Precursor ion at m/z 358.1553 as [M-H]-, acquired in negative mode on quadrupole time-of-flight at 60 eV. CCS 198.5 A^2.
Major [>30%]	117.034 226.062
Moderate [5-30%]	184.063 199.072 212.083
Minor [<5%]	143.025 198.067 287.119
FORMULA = C22H21N3O2
NAME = N-[4-(4-methyl-6-oxo-1,6-dihydropyrimidin-2-yl)phenyl]-1-phenylcyclobutane-1-carboxamide
SMILES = Cc1cc(=O)[nH]c(-c2ccc(NC(=O)C3(c4ccccc4)CCC3)cc2)n1
